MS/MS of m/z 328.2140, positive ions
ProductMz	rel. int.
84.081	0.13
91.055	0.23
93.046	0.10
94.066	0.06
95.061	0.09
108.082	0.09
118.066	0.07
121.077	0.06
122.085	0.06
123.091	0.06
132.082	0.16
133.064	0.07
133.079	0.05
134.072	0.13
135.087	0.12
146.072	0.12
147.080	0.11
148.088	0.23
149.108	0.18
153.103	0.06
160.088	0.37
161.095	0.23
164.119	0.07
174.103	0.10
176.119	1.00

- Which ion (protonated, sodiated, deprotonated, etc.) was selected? [M+H]+
- What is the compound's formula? C18H25N5O
- Annotated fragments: 176.119 C10H14N3+; 160.088 C9H10N3+; 148.088 C8H10N3+
- Inferred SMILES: Cn1nccc1C1OCCC1CNc1ncnc2c1CCCCC2
- Instrument: Bruker timsTOF Pro 2
- Which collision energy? 60 eV
- Collision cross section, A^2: 177.7
